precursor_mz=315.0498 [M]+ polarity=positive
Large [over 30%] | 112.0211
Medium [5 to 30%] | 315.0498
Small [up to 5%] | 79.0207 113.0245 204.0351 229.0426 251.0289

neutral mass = 315.0500
formula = C15H13N3OS2
instrument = Orbitrap ID-X
collision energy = 20% (normalized)
